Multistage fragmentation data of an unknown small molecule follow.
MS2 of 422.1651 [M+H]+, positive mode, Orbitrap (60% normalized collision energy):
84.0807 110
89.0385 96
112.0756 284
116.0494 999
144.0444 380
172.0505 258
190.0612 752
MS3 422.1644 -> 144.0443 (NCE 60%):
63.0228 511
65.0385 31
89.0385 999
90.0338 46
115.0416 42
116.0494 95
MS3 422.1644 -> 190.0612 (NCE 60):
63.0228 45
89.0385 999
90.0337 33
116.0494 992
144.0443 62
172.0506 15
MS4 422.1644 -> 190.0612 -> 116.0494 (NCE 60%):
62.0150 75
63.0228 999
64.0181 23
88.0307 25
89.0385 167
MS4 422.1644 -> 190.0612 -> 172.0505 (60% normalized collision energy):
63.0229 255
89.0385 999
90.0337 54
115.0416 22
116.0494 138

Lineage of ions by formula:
C22H24N5O2S+ -(C13H18N4OS)-> C9H6NO+
FORMULA	C22H23N5O2S
SMILES	CSc1cccc(NC(=O)C2CCN(C(=O)c3cc(-c4ccncc4)n[nH]3)CC2)c1
NAME	N-[3-(METHYLSULFANYL)PHENYL]-1-[5-(PYRIDIN-4-YL)-1H-PYRAZOLE-3-CARBONYL]PIPERIDINE-4-CARBOXAMIDE
